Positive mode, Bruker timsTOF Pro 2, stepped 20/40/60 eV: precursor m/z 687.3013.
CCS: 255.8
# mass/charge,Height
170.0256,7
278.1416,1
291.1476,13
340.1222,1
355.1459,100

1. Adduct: [2M+Na]+
2. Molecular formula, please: C18H24N2O2S
3. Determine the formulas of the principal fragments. 291.1476 C17H20N2NaO+; 170.0256 C5H9NNaO2S+
4. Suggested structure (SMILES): C(C)(CS(C)=O)NC(=O)N1C2C=C(c3ccccc3)CC1CC2
